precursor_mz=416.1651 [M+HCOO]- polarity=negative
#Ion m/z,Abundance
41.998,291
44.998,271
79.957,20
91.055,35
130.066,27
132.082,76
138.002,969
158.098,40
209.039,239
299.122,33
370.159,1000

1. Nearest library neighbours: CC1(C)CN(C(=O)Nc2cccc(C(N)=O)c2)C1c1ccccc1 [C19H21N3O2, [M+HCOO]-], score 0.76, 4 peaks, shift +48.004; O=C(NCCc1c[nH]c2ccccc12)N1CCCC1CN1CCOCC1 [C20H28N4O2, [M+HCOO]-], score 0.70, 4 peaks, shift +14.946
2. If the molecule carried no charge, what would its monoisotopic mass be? 371.1667
3. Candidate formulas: C12H27ClFN7OS (-0.4 ppm), C20H25N3O2S (+0.4 ppm), C28H21N (-1.4 ppm), C17H23F6NO (-4.0 ppm); 35 CHNOPSFCl formulas within 5 ppm
4. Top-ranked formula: C20H25N3O2S
5. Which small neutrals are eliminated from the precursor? CH2O2 (formic acid from the adduct) to 370.159
6. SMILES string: CCNC(=O)c1cc(NC(=O)N2CCCC2c2cccc(C)c2)c(C)s1
7. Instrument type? Orbitrap ID-X, MSn scans merged into one pseudo-MS2
8. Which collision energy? merged NCE 15/20/40/60
